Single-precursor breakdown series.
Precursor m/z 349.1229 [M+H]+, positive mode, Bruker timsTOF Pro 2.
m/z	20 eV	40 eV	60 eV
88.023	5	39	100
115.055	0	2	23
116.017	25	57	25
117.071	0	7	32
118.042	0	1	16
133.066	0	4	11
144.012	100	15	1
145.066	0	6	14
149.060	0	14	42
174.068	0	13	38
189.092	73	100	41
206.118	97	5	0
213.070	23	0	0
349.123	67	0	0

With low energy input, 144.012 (C5H6NO2S+) is the prominent product ion; with high energy input, 88.023 (C3H6NS+) is.
Fragments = 206.118 C12H16NO2+; 189.092 C12H13O2+; 174.068 C11H10O2+; 149.060 C9H9O2+; 145.066 C10H9O+; 144.012 C5H6NO2S+; 133.066 C9H9O+; 118.042 C8H6O+
Formula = C17H20N2O4S
Smiles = O=C1CSCN1CC(=O)N1CCCC1c1ccc2c(c1)OCCO2
